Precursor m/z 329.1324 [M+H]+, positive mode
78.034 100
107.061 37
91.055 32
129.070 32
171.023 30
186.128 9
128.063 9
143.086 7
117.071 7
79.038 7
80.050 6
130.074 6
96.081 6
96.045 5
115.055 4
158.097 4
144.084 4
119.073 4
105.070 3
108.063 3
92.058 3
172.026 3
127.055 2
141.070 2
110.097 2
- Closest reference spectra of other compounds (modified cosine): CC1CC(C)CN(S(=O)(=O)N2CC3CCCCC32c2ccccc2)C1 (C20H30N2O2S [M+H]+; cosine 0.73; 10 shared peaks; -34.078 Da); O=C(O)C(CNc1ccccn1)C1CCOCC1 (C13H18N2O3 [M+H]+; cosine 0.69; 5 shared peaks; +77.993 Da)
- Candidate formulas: C26H16 (-0.2 ppm), C18H20N2O2S (+1.8 ppm), C20H18F2O2 (-7.2 ppm), C10H18F6N2O3 (+9.0 ppm); 60 CHNOPSFCl formulas within 10 ppm
- What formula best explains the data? C18H20N2O2S
- PRECURSOR_FORMULA: C18H21N2O2S+
- Which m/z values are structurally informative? 91.055 = benzyl/tropylium
- What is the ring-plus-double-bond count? 10
- Canonical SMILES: O=S(=O)(c1ccccn1)N1CC(c2ccccc2)C2(CCC2)C1
- Instrument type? Bruker timsTOF Pro 2
- Which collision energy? 40 eV
- Collision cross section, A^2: 173.2
